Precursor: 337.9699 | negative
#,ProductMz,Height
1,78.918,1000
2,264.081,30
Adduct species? [M+Cl]-
From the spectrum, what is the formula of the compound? C13H10BrN3O
Are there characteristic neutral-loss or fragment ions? 78.918 = bromide
How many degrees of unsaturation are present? 10
Which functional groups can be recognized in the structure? amide; benzene ring; pyridine; aryl bromide
Proper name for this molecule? 2-bromo-N'-[(E)-pyridin-4-ylmethylidene]benzohydrazide
Predicted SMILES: O=C(NN=Cc1ccncc1)c1ccccc1Br
Which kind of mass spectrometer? Orbitrap ID-X
Energy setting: NCE 60
